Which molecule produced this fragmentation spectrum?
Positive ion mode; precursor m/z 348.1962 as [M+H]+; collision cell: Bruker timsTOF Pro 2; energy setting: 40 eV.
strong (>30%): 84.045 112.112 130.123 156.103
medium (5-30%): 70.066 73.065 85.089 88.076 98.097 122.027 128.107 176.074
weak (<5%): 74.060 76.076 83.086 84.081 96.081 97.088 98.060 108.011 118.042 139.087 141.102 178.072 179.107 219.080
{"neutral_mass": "347.1879", "precursor_ion": "C15H30N3O4S+", "fragments": "130.123 C7H16NO+; 112.112 C7H14N+; 84.045 C4H6NO+", "formula": "C15H29N3O4S", "groups": "sulfonamide, urea, piperidine, morpholine", "smiles": "CCC1CN(C(=O)NCC2CCN(S(C)(=O)=O)CC2)CC(C)O1"}
